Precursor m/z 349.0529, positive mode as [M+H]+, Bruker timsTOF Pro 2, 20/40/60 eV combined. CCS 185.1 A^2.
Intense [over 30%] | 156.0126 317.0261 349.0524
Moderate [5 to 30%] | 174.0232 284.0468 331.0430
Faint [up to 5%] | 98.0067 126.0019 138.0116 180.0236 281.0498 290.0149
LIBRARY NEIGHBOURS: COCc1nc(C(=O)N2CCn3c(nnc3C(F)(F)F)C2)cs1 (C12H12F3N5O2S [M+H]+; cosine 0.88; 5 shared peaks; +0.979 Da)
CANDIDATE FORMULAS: C10H10F2N6O4S (+1.1 ppm), C13H7ClF2N8 (+1.7 ppm), C15H13ClN4O2S (+2.4 ppm), C12H14ClF5N2S (-8.7 ppm), C20H13ClN2S (-9.1 ppm); 131 CHNOPSFCl formulas within 10 ppm
FORMULA: C15H13ClN4O2S
NAME: N-[1-(2-chlorophenyl)-1H-pyrazol-4-yl]-2-(methoxymethyl)-1,3-thiazole-4-carboxamide
SMILES: COCc1nc(C(=O)Nc2cnn(-c3ccccc3Cl)c2)cs1
